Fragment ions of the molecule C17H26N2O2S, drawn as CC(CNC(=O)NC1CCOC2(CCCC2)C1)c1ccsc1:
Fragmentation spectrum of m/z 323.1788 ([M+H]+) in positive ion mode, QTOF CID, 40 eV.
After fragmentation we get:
m/z|intensidade
74.061|331
77.039|97
79.055|317
93.071|481
95.086|452
97.011|665
121.102|248
125.042|999
CCS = 173.7
